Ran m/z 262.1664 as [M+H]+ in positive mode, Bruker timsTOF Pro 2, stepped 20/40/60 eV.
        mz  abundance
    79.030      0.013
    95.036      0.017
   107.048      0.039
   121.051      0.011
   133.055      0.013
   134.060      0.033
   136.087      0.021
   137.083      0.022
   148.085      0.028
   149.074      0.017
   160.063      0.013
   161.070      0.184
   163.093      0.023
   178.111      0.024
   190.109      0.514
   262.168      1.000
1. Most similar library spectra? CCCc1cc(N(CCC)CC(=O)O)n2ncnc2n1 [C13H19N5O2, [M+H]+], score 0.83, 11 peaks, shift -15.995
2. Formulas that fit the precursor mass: C13H19N5O (+0.6 ppm), C10H20FN5O2 (-3.8 ppm), C11H24N3O2P (-5.7 ppm); 7 CHNOPSFCl formulas within 10 ppm
3. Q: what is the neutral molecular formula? C13H19N5O
4. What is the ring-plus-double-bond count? 7
5. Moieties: alcohol; pyrimidine
6. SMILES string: N1(c2cc(CCC)nc3ncnn23)CC(O)(CC)C1
